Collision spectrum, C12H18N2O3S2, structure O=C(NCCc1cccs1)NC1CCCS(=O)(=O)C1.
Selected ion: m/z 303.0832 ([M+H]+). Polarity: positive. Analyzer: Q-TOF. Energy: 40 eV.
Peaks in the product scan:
- TALL, > 30 %: 111.0266, 133.0323, 150.0588
- MEDIUM, 5–30 %: 105.0370
- SHORT, ≤ 5 %: 85.0112, 154.0321
CCS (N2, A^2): 167.6
